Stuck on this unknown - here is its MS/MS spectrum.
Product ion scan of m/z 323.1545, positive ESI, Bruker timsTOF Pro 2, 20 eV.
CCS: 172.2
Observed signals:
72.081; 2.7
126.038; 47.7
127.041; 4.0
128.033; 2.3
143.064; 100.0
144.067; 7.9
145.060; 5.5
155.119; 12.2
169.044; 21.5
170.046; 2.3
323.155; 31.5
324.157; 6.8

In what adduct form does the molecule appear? [M+H]+. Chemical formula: C15H22N4O2S. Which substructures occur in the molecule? lactam; urea; thiazole. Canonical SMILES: CCc1cnc(CNC(=O)NCC2CC(=O)N(C3CC3)C2)s1. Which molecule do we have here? 1-[(1-cyclopropyl-5-oxopyrrolidin-3-yl)methyl]-3-[(5-ethyl-1,3-thiazol-2-yl)methyl]urea.
